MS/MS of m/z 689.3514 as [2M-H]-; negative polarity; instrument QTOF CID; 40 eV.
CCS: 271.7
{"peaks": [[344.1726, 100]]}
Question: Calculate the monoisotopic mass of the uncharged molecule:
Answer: 345.1801
Question: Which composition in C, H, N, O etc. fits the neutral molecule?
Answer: C17H23N5O3
Question: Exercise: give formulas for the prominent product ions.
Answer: 344.1726 C17H22N5O3-
